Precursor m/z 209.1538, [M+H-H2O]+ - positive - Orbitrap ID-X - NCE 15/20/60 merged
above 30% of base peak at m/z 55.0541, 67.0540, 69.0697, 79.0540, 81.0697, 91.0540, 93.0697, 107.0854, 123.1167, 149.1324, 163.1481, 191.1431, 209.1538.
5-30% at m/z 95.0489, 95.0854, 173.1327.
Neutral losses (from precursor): H2O (water) to 191.1431, CH2O2 (formic acid (or H2O + CO)) to 163.1481. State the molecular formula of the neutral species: C13H22O3. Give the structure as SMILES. CCC(C)(O)CCCCCC1C=CC(=O)O1. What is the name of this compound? (2S)-2-(6-hydroxy-6-methyloctyl)-2H-furan-5-one. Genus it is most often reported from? Streptomyces.
